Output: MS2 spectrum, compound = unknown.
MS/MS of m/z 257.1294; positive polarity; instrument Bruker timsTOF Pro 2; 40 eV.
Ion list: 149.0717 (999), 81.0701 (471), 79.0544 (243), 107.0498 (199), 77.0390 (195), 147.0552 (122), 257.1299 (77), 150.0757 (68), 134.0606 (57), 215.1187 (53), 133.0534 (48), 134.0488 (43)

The [M+H-H2O]+ assignment implies a neutral mass of 257.1294 + 17.0033 = 274.1327 Da.
Tolerance 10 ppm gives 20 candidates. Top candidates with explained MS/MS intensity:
C12H19FN2O4 -0.7 ppm, 92%
C15H18N2O3 +3.5 ppm, 97%
C10H19ClN6O +6.6 ppm, 92%
C9H19N6O2P +7.2 ppm, 97%
C8H15FN8O2 +9.1 ppm, 97%
Fragment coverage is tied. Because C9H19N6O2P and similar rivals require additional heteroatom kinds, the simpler C15H18N2O3 is chosen (+3.5 ppm; RDBE 8).
MS2 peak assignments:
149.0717 C8H9N2O+, loss of C7H8O
147.0552 C8H7N2O+, loss of C7H10O
134.0606 C8H8NO+, loss of C7H9NO
107.0498 C7H7O+, loss of C8H10N2O
81.0701 C6H9+, loss of C9H8N2O2
79.0544 C6H7+, loss of C9H10N2O2
77.0390 C6H5+, loss of C9H12N2O2; phenyl
Assigned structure COc1ccc(-c2noc(CC3(O)CCCC3)n2)cc1; molecular formula C15H18N2O3.
